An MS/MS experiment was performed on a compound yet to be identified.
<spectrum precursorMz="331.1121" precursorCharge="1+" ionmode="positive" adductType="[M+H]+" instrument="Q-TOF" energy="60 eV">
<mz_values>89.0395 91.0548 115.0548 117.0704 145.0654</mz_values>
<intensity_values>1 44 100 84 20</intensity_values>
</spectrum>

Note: [M+H]+ assumed; M = 331.1121 - 1.0073 = 330.1048 Da.
Formula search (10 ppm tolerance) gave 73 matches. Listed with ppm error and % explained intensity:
C25H14O +1.1 ppm, 100%
C17H15F5O +1.6 ppm, 100%
C22H15FO2 -2.4 ppm, 100%
C17H18N2O3S +3.1 ppm, 100%
C20H14F4 +5.0 ppm, 100%
Tie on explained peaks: C17H18N2O3S vs C25H14O. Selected C17H18N2O3S at +3.1 ppm, RDBE 10.
Major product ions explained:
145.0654 C10H9O+, loss of C7H10N2O2S
117.0704 C9H9+, loss of C8H10N2O3S
115.0548 C9H7+, loss of C8H12N2O3S
91.0548 C7H7+, loss of C10H12N2O3S; benzyl/tropylium
Which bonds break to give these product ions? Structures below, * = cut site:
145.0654 *C(=O)c1cccc2c1CCC2
117.0704 *c1cccc2c1CCC2
115.0548 *c1cccc2c1CCC2
This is N-(2-methanesulfonamidophenyl)-2,3-dihydro-1H-indene-4-carboxamide (C17H18N2O3S): CS(=O)(=O)Nc1ccccc1NC(=O)c1cccc2c1CCC2
